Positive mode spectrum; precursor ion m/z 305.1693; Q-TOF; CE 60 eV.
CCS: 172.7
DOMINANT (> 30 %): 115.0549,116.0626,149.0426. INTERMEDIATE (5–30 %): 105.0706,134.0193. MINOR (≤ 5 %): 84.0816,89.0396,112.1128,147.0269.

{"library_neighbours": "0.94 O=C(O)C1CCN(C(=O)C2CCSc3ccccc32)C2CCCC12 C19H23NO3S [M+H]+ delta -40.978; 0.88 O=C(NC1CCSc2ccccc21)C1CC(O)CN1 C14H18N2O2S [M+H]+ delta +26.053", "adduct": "[M+H]+", "formula": "C17H24N2OS", "fragments": "149.0426 C9H9S+; 134.0193 C8H6S+; 116.0626 C9H8+; 115.0549 C9H7+; 105.0706 C8H9+", "smiles": "NCCC1CCCCN1C(=O)C1CCSc2ccccc21"}
